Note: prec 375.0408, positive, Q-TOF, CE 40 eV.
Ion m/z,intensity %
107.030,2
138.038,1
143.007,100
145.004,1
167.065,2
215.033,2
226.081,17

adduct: [M+H]+
candidate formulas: C15H16ClFN2O2S2 (+2.5 ppm), C13H13ClFN4O4P (-3.1 ppm), C10H10F4N4O5S (+7.3 ppm), C12H12ClFN6O3S (-7.7 ppm); 195 CHNOPSFCl formulas within 10 ppm
formula: C15H16ClFN2O2S2
smiles: O=S(=O)(Cc1ccc(Cl)c(F)c1)N1CCCCC1c1nccs1
